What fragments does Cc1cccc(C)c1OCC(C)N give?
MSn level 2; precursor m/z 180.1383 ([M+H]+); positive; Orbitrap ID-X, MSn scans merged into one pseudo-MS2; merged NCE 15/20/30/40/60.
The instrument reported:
41.039:6[C3H5+] 42.034:8[C2H4N+] 43.042:8[C2H5N+] 58.065:100[C3H8N+] 77.039:3[C6H5+] 79.054:11[C6H7+] 91.054:4[C7H7+] 95.049:14 103.054:6[C8H7+] 105.070:12[C8H9+] 121.065:7[C8H9O+] 123.080:2[C8H11O+] 163.112:5[C11H15O+] 180.138:4[C11H18NO+]
